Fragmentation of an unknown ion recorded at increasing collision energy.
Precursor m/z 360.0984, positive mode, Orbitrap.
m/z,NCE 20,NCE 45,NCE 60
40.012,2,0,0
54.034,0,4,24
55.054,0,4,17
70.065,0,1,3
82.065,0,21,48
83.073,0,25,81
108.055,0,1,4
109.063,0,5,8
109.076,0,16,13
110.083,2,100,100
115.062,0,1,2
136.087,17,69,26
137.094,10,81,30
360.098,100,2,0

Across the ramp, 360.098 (C15H17F3N3O2S+) is the base peak at the low end and 110.083 (C6H10N2+) at the high end.
So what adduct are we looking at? [M+H]+. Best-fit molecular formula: C15H16F3N3O2S. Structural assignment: O=S(=O)(Nc1cnn2c1CCCC2)c1ccc(CC(F)(F)F)cc1.
